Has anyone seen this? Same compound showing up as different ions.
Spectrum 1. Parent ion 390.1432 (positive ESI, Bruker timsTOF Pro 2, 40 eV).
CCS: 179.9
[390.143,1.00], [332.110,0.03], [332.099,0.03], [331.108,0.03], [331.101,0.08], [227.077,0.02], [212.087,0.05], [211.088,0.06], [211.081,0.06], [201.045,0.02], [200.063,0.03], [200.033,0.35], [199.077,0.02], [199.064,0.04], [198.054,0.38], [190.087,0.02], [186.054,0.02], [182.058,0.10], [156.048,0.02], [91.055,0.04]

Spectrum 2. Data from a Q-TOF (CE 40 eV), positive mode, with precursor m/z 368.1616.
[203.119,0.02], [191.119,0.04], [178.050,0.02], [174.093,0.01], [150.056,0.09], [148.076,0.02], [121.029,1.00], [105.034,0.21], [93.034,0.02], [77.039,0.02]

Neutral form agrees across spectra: 367.1540 from 390.1432 as [M+Na]+; 367.1543 from 368.1616 as [M+H]+.
What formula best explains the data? C20H21N3O4
Key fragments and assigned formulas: from the [M+H]+ precursor, 191.119 C11H15N2O+, 150.056 C8H8NO2+, 121.029 C7H5O2+, 105.034 C7H5O+
Tentative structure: NC(=O)COc1ccccc1C(=O)N1CCN(C(=O)c2ccccc2)CC1
